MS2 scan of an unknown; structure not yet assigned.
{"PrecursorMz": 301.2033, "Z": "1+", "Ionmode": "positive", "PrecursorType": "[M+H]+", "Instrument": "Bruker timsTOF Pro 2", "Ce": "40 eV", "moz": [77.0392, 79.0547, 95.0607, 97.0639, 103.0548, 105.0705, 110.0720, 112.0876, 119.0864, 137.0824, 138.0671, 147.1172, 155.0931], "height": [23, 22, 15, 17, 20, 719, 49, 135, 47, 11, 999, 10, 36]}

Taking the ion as [M+H]+, the neutral mass is 301.2033 - 1.0073 = 300.1960 Da.
10 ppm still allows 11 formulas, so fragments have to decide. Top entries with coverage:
C14H25FN4O2 -0.4 ppm, 96%
C17H24N4O +3.4 ppm, 97%
C14H28N4OS -7.9 ppm, 96%
C10H21FN10 +8.5 ppm, 50%
Coverage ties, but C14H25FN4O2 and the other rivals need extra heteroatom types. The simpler C17H24N4O is right (+3.4 ppm; RDBE 8).
Assigned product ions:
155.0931 C6H11N4O+, loss of C11H14
138.0671 C6H8N3O+, loss of C11H17N
119.0864 C9H11+, loss of C8H14N4O
112.0876 C5H10N3+, loss of C12H15NO
110.0720 C5H8N3+, loss of C12H17NO
Candidate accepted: Cc1ccccc1C(C)(C)CNC(=O)Nc1cc(C)n(C)n1, C17H24N4O.
